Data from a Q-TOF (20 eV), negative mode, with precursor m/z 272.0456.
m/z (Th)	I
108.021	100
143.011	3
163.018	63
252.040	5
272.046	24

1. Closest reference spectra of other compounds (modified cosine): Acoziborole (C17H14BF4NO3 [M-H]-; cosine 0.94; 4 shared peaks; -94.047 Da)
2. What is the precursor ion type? [M-H]-
3. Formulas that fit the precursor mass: C8H11N5O4S (-1.1 ppm), C11H7F4N3O (+1.3 ppm), C14H6F3N3 (+5.5 ppm), C11H10F3N3S (-6.9 ppm), C8H8FN5O5 (+7.1 ppm); 34 CHNOPSFCl formulas within 10 ppm
4. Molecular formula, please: C11H7F4N3O
5. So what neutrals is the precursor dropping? FH (hydrogen fluoride) to 252.040
6. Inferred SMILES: O=C(Nc1cn[nH]c1)c1cccc(C(F)(F)F)c1F
